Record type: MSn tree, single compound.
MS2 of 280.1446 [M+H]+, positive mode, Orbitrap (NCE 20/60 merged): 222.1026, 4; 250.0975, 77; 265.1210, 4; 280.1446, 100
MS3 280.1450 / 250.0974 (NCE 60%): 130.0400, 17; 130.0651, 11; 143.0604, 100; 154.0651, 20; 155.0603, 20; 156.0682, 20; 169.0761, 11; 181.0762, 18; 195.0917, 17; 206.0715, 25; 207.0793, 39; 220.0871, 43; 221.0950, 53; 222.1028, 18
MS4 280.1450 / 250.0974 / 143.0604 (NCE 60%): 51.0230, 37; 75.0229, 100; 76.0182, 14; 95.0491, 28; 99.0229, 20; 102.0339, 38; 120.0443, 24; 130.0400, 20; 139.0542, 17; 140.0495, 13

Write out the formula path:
C17H18N3O+, minus C2H6 gives C15H12N3O+, minus C6H5NO gives C9H7N2+
Question: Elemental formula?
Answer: C17H17N3O
Question: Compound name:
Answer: Verubulin
Question: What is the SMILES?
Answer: COc1ccc(N(C)c2nc(C)nc3ccccc23)cc1
